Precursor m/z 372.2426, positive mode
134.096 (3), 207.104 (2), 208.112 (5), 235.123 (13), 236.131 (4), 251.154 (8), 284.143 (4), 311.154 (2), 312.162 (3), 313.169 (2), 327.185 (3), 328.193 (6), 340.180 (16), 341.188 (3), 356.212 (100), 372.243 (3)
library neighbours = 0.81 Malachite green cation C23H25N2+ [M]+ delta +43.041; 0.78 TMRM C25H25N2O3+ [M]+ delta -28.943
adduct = [M]+
formula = C25H30N3+
class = Benzene and substituted derivatives / Diphenylmethanes
name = Gentian violet cation
smiles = CN(C)c1ccc(C(=C2C=CC(=[N+](C)C)C=C2)c2ccc(N(C)C)cc2)cc1
instrument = Orbitrap ID-X
collision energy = NCE 75
